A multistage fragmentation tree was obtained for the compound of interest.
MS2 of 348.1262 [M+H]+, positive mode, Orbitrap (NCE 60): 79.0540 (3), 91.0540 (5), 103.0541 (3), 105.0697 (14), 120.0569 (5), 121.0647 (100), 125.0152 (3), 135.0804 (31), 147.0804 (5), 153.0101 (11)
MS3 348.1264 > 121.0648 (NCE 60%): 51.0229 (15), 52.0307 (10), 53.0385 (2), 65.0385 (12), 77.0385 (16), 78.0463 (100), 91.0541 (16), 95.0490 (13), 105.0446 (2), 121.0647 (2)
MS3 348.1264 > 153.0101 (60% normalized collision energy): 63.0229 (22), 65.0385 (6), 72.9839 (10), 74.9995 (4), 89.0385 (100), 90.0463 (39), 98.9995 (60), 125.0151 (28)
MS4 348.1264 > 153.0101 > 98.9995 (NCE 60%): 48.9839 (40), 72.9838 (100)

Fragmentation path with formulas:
C18H22NO4S+ -(C10H13NO3S)-> C8H9O+
{"formula": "C18H21NO4S", "smiles": "COc1ccc(C(CCO)NC(=O)c2cc3c(s2)CCOC3)cc1", "name": "N-[3-hydroxy-1-(4-methoxyphenyl)propyl]-4H,6H,7H-thieno[3,2-c]pyran-2-carboxamide"}
